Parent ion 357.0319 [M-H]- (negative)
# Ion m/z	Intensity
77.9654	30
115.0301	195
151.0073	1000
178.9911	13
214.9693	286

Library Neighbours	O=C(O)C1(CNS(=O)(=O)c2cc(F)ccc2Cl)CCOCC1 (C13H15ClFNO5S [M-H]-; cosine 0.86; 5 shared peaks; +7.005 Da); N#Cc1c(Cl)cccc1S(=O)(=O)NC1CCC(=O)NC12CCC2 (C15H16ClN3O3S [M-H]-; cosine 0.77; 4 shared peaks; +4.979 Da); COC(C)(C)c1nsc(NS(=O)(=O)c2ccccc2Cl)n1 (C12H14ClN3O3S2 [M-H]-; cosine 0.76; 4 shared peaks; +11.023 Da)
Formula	C14H15ClN2O5S
Fragments	214.9693 C7H4ClN2O2S-, 77.9654 NO2S-
Smiles	N#Cc1ccc(S(=O)(=O)NCC2(C(=O)O)CCOCC2)c(Cl)c1
Instrument	Bruker timsTOF Pro 2
Collision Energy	40 eV
Ccs	174.9
